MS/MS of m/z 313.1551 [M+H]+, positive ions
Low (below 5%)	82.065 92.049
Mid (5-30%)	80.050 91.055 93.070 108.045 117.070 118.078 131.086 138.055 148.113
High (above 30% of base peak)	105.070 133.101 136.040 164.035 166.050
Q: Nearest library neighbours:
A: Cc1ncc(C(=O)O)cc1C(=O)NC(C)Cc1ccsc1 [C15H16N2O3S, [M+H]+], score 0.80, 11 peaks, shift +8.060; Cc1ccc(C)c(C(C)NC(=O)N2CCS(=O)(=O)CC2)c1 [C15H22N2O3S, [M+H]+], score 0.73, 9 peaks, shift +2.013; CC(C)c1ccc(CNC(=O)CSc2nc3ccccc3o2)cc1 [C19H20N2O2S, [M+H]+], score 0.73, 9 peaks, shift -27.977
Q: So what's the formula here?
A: C18H20N2O3
Q: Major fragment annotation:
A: 166.050 C8H8NO3+; 164.035 C8H6NO3+; 148.113 C10H14N+; 136.040 C7H6NO2+; 133.101 C10H13+; 108.045 C6H6NO+; 105.070 C8H9+; 91.055 C7H7+
Q: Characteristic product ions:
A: 91.055 = benzyl/tropylium
Q: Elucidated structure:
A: Cc1ncc(C(=O)O)cc1C(=O)NCc1ccc(C(C)C)cc1
Q: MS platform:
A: Bruker timsTOF Pro 2
Q: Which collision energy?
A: 40 eV
Q: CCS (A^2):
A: 186.5
